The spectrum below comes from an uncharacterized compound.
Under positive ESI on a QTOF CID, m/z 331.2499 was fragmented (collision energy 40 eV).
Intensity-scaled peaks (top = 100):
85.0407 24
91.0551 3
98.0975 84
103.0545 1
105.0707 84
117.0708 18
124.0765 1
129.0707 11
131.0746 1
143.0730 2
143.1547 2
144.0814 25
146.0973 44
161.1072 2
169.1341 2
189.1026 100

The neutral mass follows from [M+H]+ as 331.2499 - 1.0073 = 330.2426 Da.
Considering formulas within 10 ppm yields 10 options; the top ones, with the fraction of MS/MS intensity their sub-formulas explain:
C19H30N4O +2.0 ppm, 100%
C9H28F2N10O +3.2 ppm, 34%
C12H27FN10 +6.7 ppm, 69%
C12H27FN10 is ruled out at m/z 85.0407, a fragment that C19H30N4O explains as C3H5N2O+.
Chosen: C19H30N4O. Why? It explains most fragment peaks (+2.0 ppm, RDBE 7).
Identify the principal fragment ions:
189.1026 C11H13N2O+, loss of C8H18N2
146.0973 C10H12N+, loss of C9H19N3O
144.0814 C10H10N+, loss of C9H21N3O
117.0708 C9H9+, loss of C10H22N4O
105.0707 C8H9+, loss of C11H22N4O
98.0975 C6H12N+, loss of C13H19N3O
85.0407 C3H5N2O+, loss of C16H26N2
Fragment-to-structure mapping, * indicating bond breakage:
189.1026 *C(=O)NCC1Cc2ccccc2CN1
146.0973 *CC1Cc2ccccc2CN1
144.0814 *CC1Cc2ccccc2CN1
105.0707 *Cc1ccccc1C*
Our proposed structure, CN(C)CC1CCN(C(=O)NCC2Cc3ccccc3CN2)CC1, matches the formula C19H30N4O.
